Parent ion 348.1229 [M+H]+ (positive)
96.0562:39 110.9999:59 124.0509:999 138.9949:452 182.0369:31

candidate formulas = C16H18ClN5O2 (+2.1 ppm), C15H23Cl2N3O2 (-3.2 ppm), C18H18FNO5 (-3.7 ppm), C14H14FN7O3 (+4.1 ppm); 77 CHNOPSFCl formulas within 10 ppm
formula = C16H18ClN5O2
fragments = 138.9949 C7H4ClO+; 124.0509 C5H6N3O+; 110.9999 C6H4Cl+
smiles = Cn1nccc1NC(=O)N1CCN(C(=O)c2cccc(Cl)c2)CC1
instrument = Bruker timsTOF Pro 2
collision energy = 40 eV
ccs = 177.1
